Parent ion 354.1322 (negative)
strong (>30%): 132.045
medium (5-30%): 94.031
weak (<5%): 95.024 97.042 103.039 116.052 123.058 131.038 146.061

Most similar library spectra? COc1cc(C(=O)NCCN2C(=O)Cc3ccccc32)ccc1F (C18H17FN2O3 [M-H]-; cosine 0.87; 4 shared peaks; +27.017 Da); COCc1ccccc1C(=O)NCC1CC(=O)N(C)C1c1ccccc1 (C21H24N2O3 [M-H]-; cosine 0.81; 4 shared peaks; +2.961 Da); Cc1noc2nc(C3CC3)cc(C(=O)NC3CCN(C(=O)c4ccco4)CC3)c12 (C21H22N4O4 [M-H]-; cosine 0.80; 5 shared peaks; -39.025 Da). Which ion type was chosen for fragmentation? [M-H]-. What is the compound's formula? C16H17N7O3. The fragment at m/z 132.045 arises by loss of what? C8H10N6O2. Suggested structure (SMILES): n1(CC(=O)N2CCN(C(=O)c3cc4nc(C)ccc4o3)CC2)cnnn1. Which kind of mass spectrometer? Bruker timsTOF Pro 2. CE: 60 eV. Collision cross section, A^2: 196.3.
